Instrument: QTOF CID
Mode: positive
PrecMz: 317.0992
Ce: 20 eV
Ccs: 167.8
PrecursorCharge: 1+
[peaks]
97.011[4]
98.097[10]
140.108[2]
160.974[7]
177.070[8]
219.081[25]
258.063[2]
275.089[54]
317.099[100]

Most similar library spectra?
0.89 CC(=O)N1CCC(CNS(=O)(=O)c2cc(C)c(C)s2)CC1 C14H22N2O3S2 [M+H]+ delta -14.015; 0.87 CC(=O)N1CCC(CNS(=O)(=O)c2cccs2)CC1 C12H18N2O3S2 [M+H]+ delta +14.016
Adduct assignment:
[M+H]+
Elemental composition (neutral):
C13H20N2O3S2
Assign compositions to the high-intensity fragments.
275.089 C11H19N2O2S2+; 219.081 C8H15N2O3S+; 177.070 C6H13N2O2S+; 160.974 C5H5O2S2+; 98.097 C6H12N+; 97.011 C5H5S+
SMILES:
CC(=O)N1CCC(CNS(=O)(=O)c2ccc(C)s2)CC1
